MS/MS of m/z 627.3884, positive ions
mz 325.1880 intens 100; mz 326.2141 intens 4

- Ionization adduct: [2M+Na]+
- Neutral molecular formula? C18H26N2O2
- Instrument: Bruker timsTOF Pro 2
- Collision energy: 20 eV
- CCS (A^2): 257.0
